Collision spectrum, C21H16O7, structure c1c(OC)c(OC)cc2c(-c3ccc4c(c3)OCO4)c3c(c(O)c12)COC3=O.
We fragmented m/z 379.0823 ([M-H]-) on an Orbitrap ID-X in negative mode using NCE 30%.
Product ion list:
over 30% | 379.0814	364.0579	334.0836	320.0679	319.0602	305.0812	304.0730	290.0574
